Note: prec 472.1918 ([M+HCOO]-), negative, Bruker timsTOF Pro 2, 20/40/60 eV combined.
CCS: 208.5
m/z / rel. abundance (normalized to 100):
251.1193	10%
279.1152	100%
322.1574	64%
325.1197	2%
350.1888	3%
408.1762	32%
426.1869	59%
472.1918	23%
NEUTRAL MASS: 427.1930
PRECURSOR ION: C24H30N3O5S-
FRAGMENTS: 426.1869 C23H28N3O3S-, 408.1762 C23H26N3O2S-, 322.1574 C19H20N3O2-, 279.1152 C17H15N2O2-, 251.1193 C16H15N2O-
FORMULA: C23H29N3O3S
SMILES: Cc1ccc(CNC(=O)c2cccc(CNC(=O)N3CCS(=O)CC(C)C3)c2)cc1
